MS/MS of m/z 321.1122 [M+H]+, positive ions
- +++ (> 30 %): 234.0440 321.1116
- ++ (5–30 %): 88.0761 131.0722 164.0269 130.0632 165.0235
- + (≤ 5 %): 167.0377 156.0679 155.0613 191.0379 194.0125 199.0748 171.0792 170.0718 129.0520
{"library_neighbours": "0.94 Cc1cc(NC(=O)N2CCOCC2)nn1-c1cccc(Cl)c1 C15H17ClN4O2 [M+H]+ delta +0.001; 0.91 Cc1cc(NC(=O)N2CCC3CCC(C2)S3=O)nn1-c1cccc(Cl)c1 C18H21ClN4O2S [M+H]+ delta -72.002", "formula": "C15H17ClN4O2", "fragments": "234.0440 C11H9ClN3O+; 156.0679 C10H8N2+; 88.0761 C4H10NO+", "smiles": "Cc1cc(NC(=O)N2CCOCC2)nn1-c1ccccc1Cl", "instrument": "Bruker timsTOF Pro 2", "collision_energy": "stepped 20/40/60 eV", "ccs": "175.6"}
